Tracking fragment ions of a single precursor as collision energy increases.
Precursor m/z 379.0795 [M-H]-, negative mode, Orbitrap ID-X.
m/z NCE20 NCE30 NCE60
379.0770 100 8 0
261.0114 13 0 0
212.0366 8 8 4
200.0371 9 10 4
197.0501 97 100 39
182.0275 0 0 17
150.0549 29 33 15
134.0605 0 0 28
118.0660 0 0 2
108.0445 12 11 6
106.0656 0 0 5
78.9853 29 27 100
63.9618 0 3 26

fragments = 182.0275 C8H8NO2S-, 78.9853 CH3O2S-, 63.9618 O2S-
formula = C17H20N2O4S2
smiles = O=S(=O)(c1ccc(C)c(NS(C)(=O)=O)c1C)N1CCc2ccccc21
